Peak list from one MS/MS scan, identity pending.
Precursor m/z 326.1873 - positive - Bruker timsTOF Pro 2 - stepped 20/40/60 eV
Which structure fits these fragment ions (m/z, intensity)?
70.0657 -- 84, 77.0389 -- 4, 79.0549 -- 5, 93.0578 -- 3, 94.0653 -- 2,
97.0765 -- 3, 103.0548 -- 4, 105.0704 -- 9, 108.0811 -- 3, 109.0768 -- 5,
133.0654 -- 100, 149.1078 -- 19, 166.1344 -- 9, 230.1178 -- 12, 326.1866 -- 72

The [M+H]+ assignment implies a neutral mass of 326.1873 - 1.0073 = 325.1800 Da.
Taking C19H23N3O2 from the 27 candidates at 10 ppm (+3.1 ppm error, RDBE 10).
Fragment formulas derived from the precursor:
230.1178 C14H16NO2+, loss of C5H8N2
149.1078 C9H13N2+, loss of C10H11NO2
133.0654 C9H9O+, loss of C10H15N3O
105.0704 C8H9+, loss of C11H15N3O2
70.0657 C4H8N+, loss of C15H16N2O2; pyrrolinium (proline/pyrrolidine immonium)
Fragment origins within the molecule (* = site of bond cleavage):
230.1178 *C1CCCN1C(=O)Cc1ccc2c(c1)CCO2
149.1078 *CCCC(*)c1c(C)n[nH]c1C
133.0654 *Cc1ccc2c(c1)CCO2
70.0657 *C1CCCN1*
Pretty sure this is C1CCC(c2c(C)n[nH]c2C)N1C(=O)Cc1ccc2c(c1)CCO2 - formula checks out as C19H23N3O2.
